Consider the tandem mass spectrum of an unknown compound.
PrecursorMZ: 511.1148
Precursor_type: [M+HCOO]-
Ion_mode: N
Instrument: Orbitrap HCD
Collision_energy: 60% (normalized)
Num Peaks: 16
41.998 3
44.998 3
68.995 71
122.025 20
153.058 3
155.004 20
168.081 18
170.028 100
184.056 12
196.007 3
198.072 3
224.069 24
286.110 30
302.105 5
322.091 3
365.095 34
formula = C22H21F3N2O4S
name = Esaxerenone
smiles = Cc1c(C(=O)Nc2ccc(S(C)(=O)=O)cc2)cn(CCO)c1-c1ccccc1C(F)(F)F
